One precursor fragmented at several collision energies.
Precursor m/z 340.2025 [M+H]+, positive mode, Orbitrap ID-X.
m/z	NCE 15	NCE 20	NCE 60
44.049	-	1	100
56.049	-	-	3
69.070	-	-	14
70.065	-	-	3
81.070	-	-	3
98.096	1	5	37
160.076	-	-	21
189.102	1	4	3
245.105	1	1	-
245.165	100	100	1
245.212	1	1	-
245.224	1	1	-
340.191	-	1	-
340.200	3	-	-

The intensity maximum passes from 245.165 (C15H21N2O+) at low energy to 44.049 (C2H6N+) at high energy.
Molecular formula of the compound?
C20H25N3O2
Output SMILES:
Cc1cc(C)cc(NC(=O)N2CCCC(COc3ccncc3)C2)c1
